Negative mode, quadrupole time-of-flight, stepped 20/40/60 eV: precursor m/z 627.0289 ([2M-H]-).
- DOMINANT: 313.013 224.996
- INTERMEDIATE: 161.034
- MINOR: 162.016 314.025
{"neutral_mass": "314.0184", "formula": "C9H9F3N2O5S", "smiles": "O=C(O)C(O)CNS(=O)(=O)c1cccnc1C(F)(F)F"}
